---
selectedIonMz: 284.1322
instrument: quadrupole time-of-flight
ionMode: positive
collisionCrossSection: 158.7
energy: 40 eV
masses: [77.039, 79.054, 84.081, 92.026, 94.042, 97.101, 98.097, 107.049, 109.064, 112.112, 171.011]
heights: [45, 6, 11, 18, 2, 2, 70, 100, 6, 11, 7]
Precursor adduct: [M+H]+. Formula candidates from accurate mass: C14H21NO3S (+2.5 ppm), C10H20F2N3O2P (-4.2 ppm), C8H22N5O2PS (+6.1 ppm), C12H18FN5S (-6.3 ppm); 18 CHNOPSFCl formulas within 10 ppm. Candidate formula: C14H21NO3S. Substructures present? methoxy; sulfonamide; benzene ring; piperidine. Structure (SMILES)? COc1cccc(S(=O)(=O)N2C(C)CCCC2C)c1.
